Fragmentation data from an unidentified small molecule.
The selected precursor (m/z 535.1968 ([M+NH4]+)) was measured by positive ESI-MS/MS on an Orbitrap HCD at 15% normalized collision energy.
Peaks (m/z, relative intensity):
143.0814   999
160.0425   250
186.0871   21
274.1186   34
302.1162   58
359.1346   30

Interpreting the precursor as [M+NH4]+ gives M = 535.1968 - 18.0338, i.e. 517.1630 Da.
Of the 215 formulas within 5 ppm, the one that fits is C23H27N5O7S (-0.3 ppm, RDBE 13).
Main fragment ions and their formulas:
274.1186 C14H16N3O3+, loss of C9H15N3O4S
160.0425 C6H10NO2S+, loss of C17H21N5O5
143.0814 C6H11N2O2+, loss of C17H20N4O5S
Bond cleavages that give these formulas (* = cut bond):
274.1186 *C(NC(=O)N1CCN(CC)C(=O)C1=O)c1ccccc1
160.0425 *C1SC(C)(C)C(C(=O)O)N1*
143.0814 *N1CCN(CC)C(=O)C1=O
Which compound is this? piperacillin, C23H27N5O7S, SMILES CCN1CCN(C(=O)NC(C(=O)NC2C(=O)N3C2SC(C)(C)C3C(=O)O)c2ccccc2)C(=O)C1=O.
